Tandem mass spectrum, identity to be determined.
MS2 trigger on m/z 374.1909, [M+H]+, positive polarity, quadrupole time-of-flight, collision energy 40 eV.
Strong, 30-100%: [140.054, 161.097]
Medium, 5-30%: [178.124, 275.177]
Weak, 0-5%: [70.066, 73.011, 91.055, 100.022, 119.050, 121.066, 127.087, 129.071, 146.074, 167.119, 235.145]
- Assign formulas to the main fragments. 275.177 C16H23N2O2+; 178.124 C11H16NO+; 161.097 C11H13O+; 140.054 C7H10NS+; 127.087 C6H11N2O+; 70.066 C4H8N+
- Ion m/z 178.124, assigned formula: C11H16NO+
- Write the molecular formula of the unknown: C20H27N3O2S
- Which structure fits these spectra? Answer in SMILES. COc1ccc(C2CCCN2C(=O)CNC(C)(C)c2ncc(C)s2)cc1
